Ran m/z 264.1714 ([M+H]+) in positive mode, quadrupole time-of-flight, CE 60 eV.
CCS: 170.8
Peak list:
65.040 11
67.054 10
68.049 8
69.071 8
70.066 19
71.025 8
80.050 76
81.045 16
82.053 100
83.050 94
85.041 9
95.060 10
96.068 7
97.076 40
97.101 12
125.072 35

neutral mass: 263.1634
precursor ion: C14H22N3O2+
fragments: 83.050 C5H7O+; 82.053 C4H6N2+; 80.050 C5H6N+
formula: C14H21N3O2
rdbe: 6
groups: amide
name: N-[(1-methylcyclopentyl)methyl]-5-(1-methylcyclopropyl)-1,3,4-oxadiazole-2-carboxamide
smiles: CC1(CNC(=O)c2nnc(C3(C)CC3)o2)CCCC1
